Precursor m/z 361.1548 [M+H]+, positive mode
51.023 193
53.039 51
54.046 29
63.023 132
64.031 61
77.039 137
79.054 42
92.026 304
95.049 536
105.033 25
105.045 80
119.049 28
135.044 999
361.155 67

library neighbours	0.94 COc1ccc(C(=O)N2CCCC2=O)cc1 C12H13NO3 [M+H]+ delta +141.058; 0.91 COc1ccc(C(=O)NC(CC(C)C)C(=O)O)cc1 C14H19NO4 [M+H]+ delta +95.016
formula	C22H20N2O3
precursor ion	C22H21N2O3+
smiles	COc1ccccc1C(=O)Nc1cccc(NC(=O)c2cccc(C)c2)c1
instrument	Orbitrap ID-X, MSn scans merged into one pseudo-MS2
collision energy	merged NCE 20/30/40/60
